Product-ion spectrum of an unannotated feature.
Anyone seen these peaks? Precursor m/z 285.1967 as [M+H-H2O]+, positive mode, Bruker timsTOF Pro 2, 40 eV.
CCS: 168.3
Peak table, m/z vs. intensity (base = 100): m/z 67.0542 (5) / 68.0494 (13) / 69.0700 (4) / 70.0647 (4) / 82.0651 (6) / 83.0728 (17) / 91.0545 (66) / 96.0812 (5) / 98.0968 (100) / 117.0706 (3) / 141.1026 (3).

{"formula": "C18H26N2O2", "smiles": "CN(CC(O)C1CC1)C(=O)NCC1(c2ccccc2)CCC1"}
